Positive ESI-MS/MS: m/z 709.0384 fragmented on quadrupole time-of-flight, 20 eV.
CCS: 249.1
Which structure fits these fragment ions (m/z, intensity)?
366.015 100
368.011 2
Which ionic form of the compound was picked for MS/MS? [2M+Na]+. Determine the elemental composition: C16H10FN3OS2. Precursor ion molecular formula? C32H20F2N6NaO2S4+.
